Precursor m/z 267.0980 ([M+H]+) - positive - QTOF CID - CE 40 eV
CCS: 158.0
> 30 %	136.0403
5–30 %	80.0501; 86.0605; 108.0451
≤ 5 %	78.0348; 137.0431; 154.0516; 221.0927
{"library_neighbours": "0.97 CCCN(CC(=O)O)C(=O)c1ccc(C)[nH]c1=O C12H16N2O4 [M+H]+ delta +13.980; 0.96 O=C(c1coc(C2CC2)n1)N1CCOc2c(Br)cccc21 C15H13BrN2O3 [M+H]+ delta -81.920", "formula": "C12H14N2O5", "fragments": "136.0403 C7H6NO2+, 108.0451 C6H6NO+, 86.0605 C4H8NO+, 80.0501 C5H6N+", "smiles": "o1cc(C(=O)N2CCOCC2C(=O)O)nc1C1CC1"}
